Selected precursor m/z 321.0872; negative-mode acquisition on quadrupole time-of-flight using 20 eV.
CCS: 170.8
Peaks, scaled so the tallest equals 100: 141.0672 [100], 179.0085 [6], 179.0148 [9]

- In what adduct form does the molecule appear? [M-H]-
- Possible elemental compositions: C8H20FN2O8P (+1.1 ppm), C13H14F4N2O3 (+1.3 ppm), C10H15FN4O7 (+6.2 ppm), C13H14N4O6 (+9.8 ppm); 71 CHNOPSFCl formulas within 10 ppm
- Predicted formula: C13H14F4N2O3
- Tentative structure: CC(C)C(NC(=O)c1c(F)cc(OC(F)F)cc1F)C(N)=O
